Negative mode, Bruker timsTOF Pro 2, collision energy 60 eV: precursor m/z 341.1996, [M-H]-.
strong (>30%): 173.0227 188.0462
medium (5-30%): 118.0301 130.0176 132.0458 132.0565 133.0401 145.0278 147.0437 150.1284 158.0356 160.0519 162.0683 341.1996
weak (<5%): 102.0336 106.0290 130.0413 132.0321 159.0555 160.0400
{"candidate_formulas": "C14H29F3N4S (+1.1 ppm), C11H28ClFN8O (+3.0 ppm), C19H26N4O2 (+3.8 ppm); 31 CHNOPSFCl formulas within 10 ppm", "formula": "C19H26N4O2", "precursor_ion": "C19H25N4O2-", "smiles": "Cn1nc(-c2ccco2)cc1NC(=O)N1CCCC2(CCCCC2)C1", "name": "N-[3-(furan-2-yl)-1-methyl-1H-pyrazol-5-yl]-2-azaspiro[5.5]undecane-2-carboxamide"}
